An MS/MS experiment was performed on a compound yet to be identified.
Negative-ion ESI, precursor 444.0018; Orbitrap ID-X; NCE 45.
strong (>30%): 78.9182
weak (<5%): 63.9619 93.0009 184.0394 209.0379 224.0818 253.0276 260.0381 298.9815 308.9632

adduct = [M-H]-
formula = C19H16BrN3O3S
smiles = CCS(=O)(=O)c1ccc(-c2ccc(NC(=O)c3ccccc3Br)cc2)nn1
